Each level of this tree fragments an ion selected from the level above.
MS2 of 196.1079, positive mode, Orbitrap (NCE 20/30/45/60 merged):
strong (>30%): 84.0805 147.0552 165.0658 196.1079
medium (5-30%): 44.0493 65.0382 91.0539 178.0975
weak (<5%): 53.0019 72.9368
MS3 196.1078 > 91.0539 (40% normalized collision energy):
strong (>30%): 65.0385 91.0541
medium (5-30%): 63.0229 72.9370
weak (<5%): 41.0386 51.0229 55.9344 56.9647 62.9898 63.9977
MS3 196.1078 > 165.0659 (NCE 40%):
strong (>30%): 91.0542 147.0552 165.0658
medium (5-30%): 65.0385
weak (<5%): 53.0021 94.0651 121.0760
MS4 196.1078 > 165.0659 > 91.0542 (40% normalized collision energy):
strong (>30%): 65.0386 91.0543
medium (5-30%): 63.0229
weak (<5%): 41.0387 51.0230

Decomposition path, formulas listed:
C9H14N3O2+ -(CH5N)-> C8H9N2O2+
ADDUCT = [M+H]+
FORMULA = C9H13N3O2
SMILES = CN1CCCC1c1cc(C(=O)O)n[nH]1
